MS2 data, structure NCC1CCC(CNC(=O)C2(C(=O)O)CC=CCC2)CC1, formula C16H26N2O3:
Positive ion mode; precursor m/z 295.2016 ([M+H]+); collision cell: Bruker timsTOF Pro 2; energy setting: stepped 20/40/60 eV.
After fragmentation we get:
mz,intensity
79.0551,144
81.0708,266
109.1019,269
126.1284,410
234.1861,424
249.1967,183
251.2123,999
295.2025,258
CCS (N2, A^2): 169.1
